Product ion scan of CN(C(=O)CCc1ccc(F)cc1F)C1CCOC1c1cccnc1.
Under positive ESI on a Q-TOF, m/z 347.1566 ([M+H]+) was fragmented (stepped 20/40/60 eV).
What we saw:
# intense
347.157, 148.076
# moderate
179.118, 161.108, 141.052, 131.051, 130.066, 127.036, 121.065, 103.055, 80.050
# faint
149.108, 120.081, 79.042
